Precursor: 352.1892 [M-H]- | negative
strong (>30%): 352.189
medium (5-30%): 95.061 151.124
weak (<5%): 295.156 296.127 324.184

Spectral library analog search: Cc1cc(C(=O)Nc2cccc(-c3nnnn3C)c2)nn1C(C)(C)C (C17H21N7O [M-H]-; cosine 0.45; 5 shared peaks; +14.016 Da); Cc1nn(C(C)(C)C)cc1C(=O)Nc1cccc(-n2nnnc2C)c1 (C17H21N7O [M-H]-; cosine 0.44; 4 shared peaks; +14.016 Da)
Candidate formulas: C18H23N7O (+0.2 ppm), C10H24F5N7O (+0.6 ppm), C16H32ClNO5 (-1.2 ppm), C18H31N3S2 (+1.5 ppm), C16H28N5O2P (-4.5 ppm); 20 CHNOPSFCl formulas within 5 ppm
Proposed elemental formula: C18H23N7O
Assigned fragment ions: 151.124 C9H15N2-, 95.061 C5H7N2-
Enter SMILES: CCc1c(C(=O)Nc2cccc(-c3nnnn3C)c2)cnn1C(C)(C)C
Which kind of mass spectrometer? Orbitrap ID-X
Collision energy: NCE 20
